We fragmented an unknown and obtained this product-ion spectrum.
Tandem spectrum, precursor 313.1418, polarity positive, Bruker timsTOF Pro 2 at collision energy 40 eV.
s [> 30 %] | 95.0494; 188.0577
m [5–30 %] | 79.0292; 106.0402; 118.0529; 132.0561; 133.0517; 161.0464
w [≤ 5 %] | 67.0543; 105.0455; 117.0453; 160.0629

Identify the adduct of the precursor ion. [M+H]+. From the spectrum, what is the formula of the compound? C15H16N6O2. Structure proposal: CC(c1ccco1)N(C)C(=O)Nc1cnn(-c2ncccn2)c1.
